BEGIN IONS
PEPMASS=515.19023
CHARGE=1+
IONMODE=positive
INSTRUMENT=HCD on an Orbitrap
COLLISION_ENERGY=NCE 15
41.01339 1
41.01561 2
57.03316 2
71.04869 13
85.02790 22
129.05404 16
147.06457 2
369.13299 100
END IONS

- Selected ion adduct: [M+H]+
- Write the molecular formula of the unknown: C27H30O10
- What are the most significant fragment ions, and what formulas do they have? 369.13299 C21H21O6+, 129.05404 C6H9O3+, 85.02790 C4H5O2+, 71.04869 C4H7O+
- Biosynthetic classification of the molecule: Shikimates and Phenylpropanoids / Flavonoids
- Molecule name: Baohuoside I
- Give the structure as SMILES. COc1ccc(-c2oc3c(CC=C(C)C)c(O)cc(O)c3c(=O)c2OC2OC(C)C(O)C(O)C2O)cc1
